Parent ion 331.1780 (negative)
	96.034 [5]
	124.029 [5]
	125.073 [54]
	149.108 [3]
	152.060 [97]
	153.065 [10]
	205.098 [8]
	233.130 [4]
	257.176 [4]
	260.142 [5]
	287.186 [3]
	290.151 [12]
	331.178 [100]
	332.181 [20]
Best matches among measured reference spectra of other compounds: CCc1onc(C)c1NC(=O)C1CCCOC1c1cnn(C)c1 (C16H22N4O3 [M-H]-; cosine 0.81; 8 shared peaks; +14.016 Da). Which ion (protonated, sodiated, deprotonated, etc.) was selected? [M-H]-. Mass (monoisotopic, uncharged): 332.1848. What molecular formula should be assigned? C17H24N4O3. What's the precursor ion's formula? C17H23N4O3-. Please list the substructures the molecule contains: amide; pyrazole. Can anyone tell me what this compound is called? (2S,3S)-N-(5-ethyl-3-methyl-1,2-oxazol-4-yl)-2-(1,3,5-trimethyl-1H-pyrazol-4-yl)oxolane-3-carboxamide. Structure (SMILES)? CCc1onc(C)c1NC(=O)C1CCOC1c1c(C)nn(C)c1C. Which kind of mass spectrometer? Bruker timsTOF Pro 2. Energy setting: 20 eV. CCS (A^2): 181.8.
